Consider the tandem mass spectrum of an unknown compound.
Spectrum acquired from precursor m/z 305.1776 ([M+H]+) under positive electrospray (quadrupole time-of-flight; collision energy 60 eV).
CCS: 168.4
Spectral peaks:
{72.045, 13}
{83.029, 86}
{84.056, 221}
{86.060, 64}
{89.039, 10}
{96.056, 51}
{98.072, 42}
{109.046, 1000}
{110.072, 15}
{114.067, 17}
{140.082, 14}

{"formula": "C16H21FN4O", "smiles": "CCC(c1ccc(F)cc1)N1CCOC(c2nncn2C)C1", "name": "4-[1-(4-fluorophenyl)propyl]-2-(4-methyl-4H-1,2,4-triazol-3-yl)morpholine"}
